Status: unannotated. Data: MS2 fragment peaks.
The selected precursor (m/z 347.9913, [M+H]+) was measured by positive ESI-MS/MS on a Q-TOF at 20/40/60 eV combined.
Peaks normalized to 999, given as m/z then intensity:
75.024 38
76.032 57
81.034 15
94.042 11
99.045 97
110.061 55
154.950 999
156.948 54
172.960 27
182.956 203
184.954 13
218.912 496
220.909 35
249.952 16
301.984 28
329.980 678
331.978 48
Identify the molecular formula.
C12H14BrNO4S
Structure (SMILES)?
CN(C1CC(C(=O)O)C1)S(=O)(=O)c1ccc(Br)cc1
